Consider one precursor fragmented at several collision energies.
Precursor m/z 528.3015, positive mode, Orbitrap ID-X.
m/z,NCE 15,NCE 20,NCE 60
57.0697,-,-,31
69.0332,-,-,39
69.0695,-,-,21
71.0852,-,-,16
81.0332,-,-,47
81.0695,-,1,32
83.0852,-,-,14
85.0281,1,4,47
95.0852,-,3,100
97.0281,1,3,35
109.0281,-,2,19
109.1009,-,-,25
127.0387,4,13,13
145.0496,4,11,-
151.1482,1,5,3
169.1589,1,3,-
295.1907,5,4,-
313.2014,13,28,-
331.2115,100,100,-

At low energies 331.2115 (C17H31O6+) dominates the spectrum; 95.0852 (C7H11+) does so at high energies.
Adduct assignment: [M+NH4]+. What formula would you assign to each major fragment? 331.2115 C17H31O6+; 313.2014 C17H29O5+; 145.0496 C6H9O4+; 127.0387 C6H7O3+; 109.1009 C8H13+; 109.0281 C6H5O2+; 97.0281 C5H5O2+; 95.0852 C7H11+. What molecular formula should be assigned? C23H42O12. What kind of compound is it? Lipids and lipid-like molecules > Saccharolipids. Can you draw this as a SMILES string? CC(C)CCCCCCCC(=O)OCC1OC(OC2OC(CO)C(O)C(O)C2O)C(O)C(O)C1O.
